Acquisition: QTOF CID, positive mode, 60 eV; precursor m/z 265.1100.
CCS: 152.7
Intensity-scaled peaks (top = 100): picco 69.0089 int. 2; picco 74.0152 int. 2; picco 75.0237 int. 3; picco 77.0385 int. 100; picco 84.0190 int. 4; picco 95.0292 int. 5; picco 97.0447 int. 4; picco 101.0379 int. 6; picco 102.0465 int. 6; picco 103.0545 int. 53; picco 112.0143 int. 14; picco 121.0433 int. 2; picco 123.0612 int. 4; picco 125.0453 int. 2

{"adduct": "[M+H]+", "formula": "C12H13FN4O2", "smiles": "CN(CCc1ccccc1F)C(=O)c1nc(=O)[nH][nH]1"}
